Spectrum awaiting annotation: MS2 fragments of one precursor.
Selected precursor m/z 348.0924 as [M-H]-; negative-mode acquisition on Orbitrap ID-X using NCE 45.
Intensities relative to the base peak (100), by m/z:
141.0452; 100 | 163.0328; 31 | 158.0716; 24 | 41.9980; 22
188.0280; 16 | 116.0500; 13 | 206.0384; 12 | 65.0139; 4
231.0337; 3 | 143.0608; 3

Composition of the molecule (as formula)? C18H15N5OS. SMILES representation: c1(C=NNC(=O)c2cc(-c3ccc(C)s3)[nH]n2)c[nH]c2ccccc12.
